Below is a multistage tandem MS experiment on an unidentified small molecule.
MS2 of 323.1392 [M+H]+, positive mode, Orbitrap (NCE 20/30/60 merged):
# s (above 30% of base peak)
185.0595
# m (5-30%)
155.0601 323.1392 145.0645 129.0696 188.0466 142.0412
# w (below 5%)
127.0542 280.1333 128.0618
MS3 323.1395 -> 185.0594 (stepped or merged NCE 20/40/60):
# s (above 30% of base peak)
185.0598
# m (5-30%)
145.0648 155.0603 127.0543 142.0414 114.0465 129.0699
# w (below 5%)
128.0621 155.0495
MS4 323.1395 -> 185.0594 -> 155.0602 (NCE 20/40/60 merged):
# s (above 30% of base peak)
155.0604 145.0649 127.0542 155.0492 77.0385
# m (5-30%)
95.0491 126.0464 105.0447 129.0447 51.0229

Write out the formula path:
C19H19N2O3+ -(C7H10N2O)-> C12H9O2+
Question: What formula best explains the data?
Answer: C19H18N2O3
Question: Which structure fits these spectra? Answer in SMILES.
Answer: COc1cc2ccccc2cc1C(=O)Nc1onc2c1CCCC2
